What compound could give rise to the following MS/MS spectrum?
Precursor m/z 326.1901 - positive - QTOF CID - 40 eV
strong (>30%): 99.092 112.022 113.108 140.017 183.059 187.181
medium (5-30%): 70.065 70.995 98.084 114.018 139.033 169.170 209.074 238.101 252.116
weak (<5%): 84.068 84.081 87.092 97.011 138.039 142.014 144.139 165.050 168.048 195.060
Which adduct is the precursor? [M+H]+. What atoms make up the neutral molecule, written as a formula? C16H27N3O2S. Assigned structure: Cc1nc(CC(=O)N2CCN(CC(O)C(C)(C)C)CC2)cs1. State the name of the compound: 1-[4-(2-hydroxy-3,3-dimethylbutyl)piperazin-1-yl]-2-(2-methyl-1,3-thiazol-4-yl)ethan-1-one.
